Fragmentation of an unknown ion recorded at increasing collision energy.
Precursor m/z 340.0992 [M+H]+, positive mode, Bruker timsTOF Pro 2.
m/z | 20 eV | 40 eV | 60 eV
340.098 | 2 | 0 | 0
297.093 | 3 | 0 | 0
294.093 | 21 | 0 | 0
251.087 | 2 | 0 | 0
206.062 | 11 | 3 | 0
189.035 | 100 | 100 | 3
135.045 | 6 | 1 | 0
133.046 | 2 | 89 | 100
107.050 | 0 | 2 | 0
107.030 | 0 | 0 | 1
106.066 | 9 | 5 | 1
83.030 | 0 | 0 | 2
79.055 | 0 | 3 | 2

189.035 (C11H6FO2+) rules the low-energy spectrum, and 133.046 (C9H6F+) rules the high-energy one.
FRAGMENTS: 294.093 C18H13FNO2+; 206.062 C11H9FNO2+; 189.035 C11H6FO2+; 133.046 C9H6F+
FORMULA: C19H14FNO4
NAME: 2-{[5-(4-fluorophenyl)furan-2-yl]formamido}-2-phenylacetic acid
SMILES: O=C(NC(C(=O)O)c1ccccc1)c1ccc(-c2ccc(F)cc2)o1
